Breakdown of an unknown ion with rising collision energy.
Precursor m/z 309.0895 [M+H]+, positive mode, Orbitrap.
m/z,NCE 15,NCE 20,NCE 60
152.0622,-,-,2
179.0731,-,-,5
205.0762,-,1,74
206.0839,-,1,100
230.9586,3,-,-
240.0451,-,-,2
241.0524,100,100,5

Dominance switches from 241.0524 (C14H10ClN2+) to 206.0839 (C14H10N2+) across the collision energy range.
FRAGMENTS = 241.0524 C14H10ClN2+; 206.0839 C14H10N2+; 205.0762 C14H9N2+
FORMULA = C17H13ClN4
SMILES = Clc1cccc(C(c2ccc3nc[nH]c3c2)n2ccnc2)c1
NAME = Liarozole
